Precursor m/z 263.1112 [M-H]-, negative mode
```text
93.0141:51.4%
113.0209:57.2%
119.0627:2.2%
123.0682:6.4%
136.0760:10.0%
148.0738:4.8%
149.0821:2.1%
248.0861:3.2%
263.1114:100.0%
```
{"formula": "C13H14F2N4", "smiles": "Cn1c(NCc2ccc(F)c(F)c2)nnc1C1CC1", "instrument": "Bruker timsTOF Pro 2", "collision_energy": "20/40/60 eV combined", "ccs": "163.0"}
